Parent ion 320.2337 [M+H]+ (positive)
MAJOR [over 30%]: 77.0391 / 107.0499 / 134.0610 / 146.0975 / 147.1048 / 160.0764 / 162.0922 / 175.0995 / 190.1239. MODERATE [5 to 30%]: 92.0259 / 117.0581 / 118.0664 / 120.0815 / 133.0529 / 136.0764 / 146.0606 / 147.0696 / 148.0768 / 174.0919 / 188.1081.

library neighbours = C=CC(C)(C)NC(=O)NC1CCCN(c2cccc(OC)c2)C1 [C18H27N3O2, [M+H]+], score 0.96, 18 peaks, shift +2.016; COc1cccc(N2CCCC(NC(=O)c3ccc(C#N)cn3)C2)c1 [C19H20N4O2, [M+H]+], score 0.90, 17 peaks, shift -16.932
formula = C18H29N3O2
fragments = 190.1239 C12H16NO+, 175.0995 C11H13NO+, 162.0922 C10H12NO+, 160.0764 C10H10NO+, 147.1048 C10H13N+, 146.0975 C10H12N+, 134.0610 C8H8NO+, 107.0499 C7H7O+
smiles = c1(OC)cccc(N2CCCC(NC(=O)N(CC)CCC)C2)c1
instrument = Bruker timsTOF Pro 2
collision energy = 60 eV
ccs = 187.3
